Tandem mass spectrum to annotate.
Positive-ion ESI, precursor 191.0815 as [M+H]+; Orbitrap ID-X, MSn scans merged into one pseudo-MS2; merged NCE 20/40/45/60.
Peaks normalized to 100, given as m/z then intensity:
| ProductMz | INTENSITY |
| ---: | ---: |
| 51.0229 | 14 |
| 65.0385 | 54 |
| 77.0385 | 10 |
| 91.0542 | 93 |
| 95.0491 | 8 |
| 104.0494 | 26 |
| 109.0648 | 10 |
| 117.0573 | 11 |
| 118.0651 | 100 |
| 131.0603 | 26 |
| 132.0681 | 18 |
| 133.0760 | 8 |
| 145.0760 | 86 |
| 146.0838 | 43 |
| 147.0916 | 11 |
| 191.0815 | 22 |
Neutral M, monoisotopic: 190.0742. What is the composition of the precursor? C10H11N2O2+. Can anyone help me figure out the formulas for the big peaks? 147.0916 C9H11N2+; 146.0838 C9H10N2+; 145.0760 C9H9N2+; 132.0681 C8H8N2+; 131.0603 C8H7N2+. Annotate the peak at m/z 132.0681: C8H8N2+. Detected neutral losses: CO2 (carbon dioxide) to 147.0916; CH2O2 (formic acid (or H2O + CO)) to 145.0760; C2H4O2 (acetic acid) to 131.0603. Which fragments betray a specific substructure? 77.0385 = phenyl. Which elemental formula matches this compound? C10H10N2O2. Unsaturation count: 7. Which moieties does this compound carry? carboxylic acid, benzene ring, imidazole. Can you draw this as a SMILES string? Cc1ccc2ncn(CC(=O)O)c2c1.
